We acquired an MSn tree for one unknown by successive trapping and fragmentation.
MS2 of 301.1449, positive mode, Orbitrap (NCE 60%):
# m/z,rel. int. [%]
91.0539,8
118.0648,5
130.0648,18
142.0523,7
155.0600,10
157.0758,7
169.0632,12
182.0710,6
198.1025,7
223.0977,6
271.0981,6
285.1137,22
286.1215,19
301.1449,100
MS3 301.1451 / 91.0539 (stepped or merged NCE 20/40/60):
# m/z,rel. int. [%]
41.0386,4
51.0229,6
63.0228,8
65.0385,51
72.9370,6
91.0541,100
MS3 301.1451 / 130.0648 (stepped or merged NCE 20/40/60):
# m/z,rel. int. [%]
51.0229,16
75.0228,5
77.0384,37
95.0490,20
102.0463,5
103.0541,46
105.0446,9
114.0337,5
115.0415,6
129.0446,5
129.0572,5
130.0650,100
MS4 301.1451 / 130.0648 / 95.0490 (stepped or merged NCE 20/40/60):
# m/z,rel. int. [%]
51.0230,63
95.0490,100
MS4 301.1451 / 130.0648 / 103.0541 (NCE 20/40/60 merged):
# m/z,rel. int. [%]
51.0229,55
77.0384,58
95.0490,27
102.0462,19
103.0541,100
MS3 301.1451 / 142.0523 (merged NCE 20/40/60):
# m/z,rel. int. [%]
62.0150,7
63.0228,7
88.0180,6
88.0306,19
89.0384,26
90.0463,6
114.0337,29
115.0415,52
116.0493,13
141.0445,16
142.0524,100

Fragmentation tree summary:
C19H17N4+, minus C12H10N4 gives C7H7+
ADDUCT: [M+H]+
FORMULA: C19H16N4
SMILES: Cc1ccc(-n2c(C)nc3ncnc(-c4ccccc4)c32)cc1
